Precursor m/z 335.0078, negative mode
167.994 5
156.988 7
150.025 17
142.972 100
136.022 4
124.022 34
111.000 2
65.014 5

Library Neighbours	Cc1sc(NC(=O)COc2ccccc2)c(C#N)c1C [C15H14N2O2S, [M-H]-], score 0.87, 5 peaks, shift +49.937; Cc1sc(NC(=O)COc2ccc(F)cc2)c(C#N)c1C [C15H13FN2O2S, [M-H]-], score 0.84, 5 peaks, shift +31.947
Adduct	[M-H]-
Candidate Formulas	C12H9Cl2F3N4 (-1.7 ppm), C15H13ClN2OS2 (-2.1 ppm), C17H14Cl2OS (+2.5 ppm), C7H12Cl2F2N6OS (+3.7 ppm); 65 CHNOPSFCl formulas within 5 ppm
Formula	C15H13ClN2OS2
Fragments	167.994 C7H6NS2-; 156.988 C7H6ClS-; 142.972 C6H4ClS-; 136.022 C7H6NS-; 124.022 C6H6NS-
Smiles	Cc1sc(NC(=O)CSc2ccc(Cl)cc2)c(C#N)c1C
Instrument	Orbitrap ID-X
Collision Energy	NCE 60
